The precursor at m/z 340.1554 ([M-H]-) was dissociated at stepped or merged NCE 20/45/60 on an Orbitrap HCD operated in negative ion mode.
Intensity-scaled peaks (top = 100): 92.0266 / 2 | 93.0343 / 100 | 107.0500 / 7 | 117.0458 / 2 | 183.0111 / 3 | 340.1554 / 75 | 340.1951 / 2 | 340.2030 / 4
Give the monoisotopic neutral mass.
341.1627
What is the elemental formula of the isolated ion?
C20H22NO4-
Determine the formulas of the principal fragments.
107.0500 C7H7O-; 93.0343 C6H5O-
What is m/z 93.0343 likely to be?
C6H5O-
The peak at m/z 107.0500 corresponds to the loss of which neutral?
C13H15NO3
Molecular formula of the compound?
C20H23NO4
How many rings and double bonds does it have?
10
Which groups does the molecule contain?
carboxylic acid, tertiary amine, benzene ring, morpholine
Which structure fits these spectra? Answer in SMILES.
CC1CN(CCOc2cccc(C(=O)O)c2)CC(c2ccccc2)O1
